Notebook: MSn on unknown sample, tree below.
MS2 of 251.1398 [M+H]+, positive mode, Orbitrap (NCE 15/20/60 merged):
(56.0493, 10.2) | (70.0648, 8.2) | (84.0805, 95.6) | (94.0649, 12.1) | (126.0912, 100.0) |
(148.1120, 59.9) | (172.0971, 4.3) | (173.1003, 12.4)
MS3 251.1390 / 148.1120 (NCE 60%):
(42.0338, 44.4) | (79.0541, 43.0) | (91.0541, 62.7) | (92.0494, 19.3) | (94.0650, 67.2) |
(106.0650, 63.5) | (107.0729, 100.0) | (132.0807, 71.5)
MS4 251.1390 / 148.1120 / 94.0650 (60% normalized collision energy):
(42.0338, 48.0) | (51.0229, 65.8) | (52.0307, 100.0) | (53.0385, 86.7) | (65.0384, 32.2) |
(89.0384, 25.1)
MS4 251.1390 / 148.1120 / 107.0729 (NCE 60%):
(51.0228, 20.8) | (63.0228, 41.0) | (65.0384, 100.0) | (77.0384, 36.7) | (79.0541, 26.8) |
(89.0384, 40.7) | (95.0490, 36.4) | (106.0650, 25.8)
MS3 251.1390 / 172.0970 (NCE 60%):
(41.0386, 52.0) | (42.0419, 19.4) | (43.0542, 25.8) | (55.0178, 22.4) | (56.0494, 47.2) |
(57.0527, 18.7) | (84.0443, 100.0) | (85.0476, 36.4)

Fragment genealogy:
C13H19N2O3+, minus C3H5NO3 gives C10H14N+, minus C4H6 gives C6H8N+
C13H19N2O3+, minus C3H5NO3 gives C10H14N+, minus C3H5 gives C7H9N+
FORMULA	C13H18N2O3
SMILES	CC(=O)N1CCCCC1c1ccc(C(=O)O)n1C
